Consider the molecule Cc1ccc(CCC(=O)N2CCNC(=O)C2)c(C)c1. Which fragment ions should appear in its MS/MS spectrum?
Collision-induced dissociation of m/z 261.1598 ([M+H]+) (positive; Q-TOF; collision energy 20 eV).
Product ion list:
m/z (Th) | RelativeIntensity
---: | ---:
73.0764 | 31
101.0714 | 530
119.0861 | 441
133.1017 | 60
161.0968 | 38
204.1388 | 999
215.1547 | 91
233.1654 | 202
261.1602 | 369
